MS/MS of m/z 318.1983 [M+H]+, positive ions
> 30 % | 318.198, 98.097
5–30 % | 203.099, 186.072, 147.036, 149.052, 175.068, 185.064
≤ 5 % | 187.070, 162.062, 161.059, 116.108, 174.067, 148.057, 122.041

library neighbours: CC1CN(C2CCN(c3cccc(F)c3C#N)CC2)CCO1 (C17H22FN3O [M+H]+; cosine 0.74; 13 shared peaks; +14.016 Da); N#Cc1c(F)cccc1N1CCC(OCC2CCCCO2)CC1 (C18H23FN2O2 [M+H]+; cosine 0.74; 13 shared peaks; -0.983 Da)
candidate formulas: C18H24FN3O (+2.2 ppm), C16H29FNO2P (-3.1 ppm), C8H22F3N9O (+3.4 ppm), C10H23N9O3 (-4.3 ppm), C18H27N3S (-4.9 ppm); 16 CHNOPSFCl formulas within 10 ppm
formula: C18H24FN3O
precursor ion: C18H25FN3O+
smiles: N#Cc1cc(F)ccc1N1CCC(OCCN2CCCC2)CC1
name: 5-fluoro-2-{4-[2-(pyrrolidin-1-yl)ethoxy]piperidin-1-yl}benzonitrile
instrument: Bruker timsTOF Pro 2
collision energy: stepped 20/40/60 eV
ccs: 172.5
